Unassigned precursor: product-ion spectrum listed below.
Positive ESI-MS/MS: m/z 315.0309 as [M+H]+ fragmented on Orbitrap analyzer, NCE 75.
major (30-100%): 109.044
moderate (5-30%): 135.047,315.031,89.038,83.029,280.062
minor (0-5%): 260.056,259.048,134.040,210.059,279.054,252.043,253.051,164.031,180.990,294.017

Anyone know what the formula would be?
C14H7ClF4N2
Compound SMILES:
Fc1ccc(-c2cn3cc(C(F)(F)F)cc(Cl)c3n2)cc1
